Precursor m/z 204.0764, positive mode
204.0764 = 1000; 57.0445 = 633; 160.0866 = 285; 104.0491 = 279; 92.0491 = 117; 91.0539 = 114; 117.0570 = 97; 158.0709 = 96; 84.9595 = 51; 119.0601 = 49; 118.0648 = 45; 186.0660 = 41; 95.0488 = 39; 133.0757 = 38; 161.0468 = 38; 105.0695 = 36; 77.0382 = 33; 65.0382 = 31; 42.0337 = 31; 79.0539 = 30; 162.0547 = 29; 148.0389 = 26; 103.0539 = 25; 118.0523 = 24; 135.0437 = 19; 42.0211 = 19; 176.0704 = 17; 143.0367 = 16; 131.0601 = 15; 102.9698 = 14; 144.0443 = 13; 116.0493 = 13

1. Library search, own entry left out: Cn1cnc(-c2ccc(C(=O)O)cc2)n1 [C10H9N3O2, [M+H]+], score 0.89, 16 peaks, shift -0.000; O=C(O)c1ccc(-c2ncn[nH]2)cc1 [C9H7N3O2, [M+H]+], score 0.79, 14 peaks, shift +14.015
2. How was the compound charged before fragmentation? [M+H]+
3. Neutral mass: 203.0695
4. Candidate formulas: C10H9N3O2 (-1.7 ppm), C5H10ClN7 (+2.5 ppm), C5H9F4N3O (+4.7 ppm); 4 CHNOPSFCl formulas within 5 ppm
5. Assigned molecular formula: C10H9N3O2
6. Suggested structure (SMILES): Cn1ncnc1-c1ccc(C(=O)O)cc1
7. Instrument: Orbitrap ID-X
8. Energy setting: NCE 45%
